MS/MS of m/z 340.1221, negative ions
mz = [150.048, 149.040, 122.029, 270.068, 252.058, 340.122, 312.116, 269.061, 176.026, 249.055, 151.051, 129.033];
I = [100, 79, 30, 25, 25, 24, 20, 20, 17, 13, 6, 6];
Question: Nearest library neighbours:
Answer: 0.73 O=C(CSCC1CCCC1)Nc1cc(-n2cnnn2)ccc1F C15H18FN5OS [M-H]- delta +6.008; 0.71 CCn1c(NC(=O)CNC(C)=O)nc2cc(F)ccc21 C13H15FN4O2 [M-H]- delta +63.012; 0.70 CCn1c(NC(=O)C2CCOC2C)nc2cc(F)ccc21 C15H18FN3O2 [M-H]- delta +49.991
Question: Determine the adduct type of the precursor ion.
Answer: [M-H]-
Question: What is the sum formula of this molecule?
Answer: C17H16FN5O2
Question: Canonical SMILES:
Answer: CC(C)Oc1ccccc1C(=O)Nc1cc(-n2cnnn2)ccc1F
Question: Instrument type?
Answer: Bruker timsTOF Pro 2
Question: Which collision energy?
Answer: 20/40/60 eV combined
Question: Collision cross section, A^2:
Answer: 181.2
